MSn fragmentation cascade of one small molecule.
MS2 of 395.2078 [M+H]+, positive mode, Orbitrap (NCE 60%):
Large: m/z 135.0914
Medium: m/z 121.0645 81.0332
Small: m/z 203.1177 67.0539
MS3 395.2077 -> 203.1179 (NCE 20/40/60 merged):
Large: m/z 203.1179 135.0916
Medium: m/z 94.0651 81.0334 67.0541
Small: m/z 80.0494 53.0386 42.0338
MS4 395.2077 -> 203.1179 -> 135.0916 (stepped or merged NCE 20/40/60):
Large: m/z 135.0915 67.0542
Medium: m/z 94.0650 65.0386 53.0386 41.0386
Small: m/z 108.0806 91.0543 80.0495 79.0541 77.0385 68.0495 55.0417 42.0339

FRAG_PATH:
C22H27N4O3+ -(C10H12N2O2)-> C12H15N2O+ -(C4H4O)-> C8H11N2+
FORMULA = C22H26N4O3
SMILES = COc1ccc(CNC(=O)N(Cc2ccco2)Cc2nn(C)c3c2CCC3)cc1
